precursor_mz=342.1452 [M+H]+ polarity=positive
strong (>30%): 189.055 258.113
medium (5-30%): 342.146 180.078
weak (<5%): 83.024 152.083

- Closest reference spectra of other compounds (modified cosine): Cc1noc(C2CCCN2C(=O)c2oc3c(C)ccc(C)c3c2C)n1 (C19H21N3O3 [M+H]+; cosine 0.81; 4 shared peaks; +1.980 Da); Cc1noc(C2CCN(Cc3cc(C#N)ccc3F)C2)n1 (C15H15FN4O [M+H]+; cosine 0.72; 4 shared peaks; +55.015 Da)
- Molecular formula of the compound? C18H19N3O4
- Annotation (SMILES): COc1ccc2oc(C(=O)N3CCCC3c3nc(C)no3)c(C)c2c1
- Which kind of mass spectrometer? Bruker timsTOF Pro 2
- CE: 20 eV
- CCS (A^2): 181.1
